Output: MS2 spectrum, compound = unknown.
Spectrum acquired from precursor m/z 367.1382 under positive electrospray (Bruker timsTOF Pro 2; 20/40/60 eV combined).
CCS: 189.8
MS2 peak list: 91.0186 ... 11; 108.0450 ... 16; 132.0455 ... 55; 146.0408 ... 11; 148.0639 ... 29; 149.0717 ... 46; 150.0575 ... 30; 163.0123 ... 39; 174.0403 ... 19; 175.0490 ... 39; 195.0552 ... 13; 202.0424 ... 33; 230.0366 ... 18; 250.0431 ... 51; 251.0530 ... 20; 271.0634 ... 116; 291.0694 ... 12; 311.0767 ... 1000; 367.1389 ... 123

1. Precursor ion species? [M+H]+
2. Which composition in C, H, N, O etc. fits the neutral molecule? C17H17F3N4O2
3. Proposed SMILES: c1nn(C(C)(C)C)c(C(F)(F)F)c1C(=O)Nc1ccc2oc(C)nc2c1
